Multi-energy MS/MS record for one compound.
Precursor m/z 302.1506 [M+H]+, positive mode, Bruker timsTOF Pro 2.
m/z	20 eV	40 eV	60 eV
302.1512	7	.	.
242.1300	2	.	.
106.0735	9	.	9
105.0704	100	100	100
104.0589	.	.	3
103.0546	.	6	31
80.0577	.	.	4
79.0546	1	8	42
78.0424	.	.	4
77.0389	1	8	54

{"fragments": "105.0704 C8H9+, 103.0546 C8H7+, 79.0546 C6H7+, 77.0389 C6H5+", "formula": "C16H19N3O3", "smiles": "O(C)C(=O)CN(Cc1ccccc1C)C(=O)Cn1cccn1"}
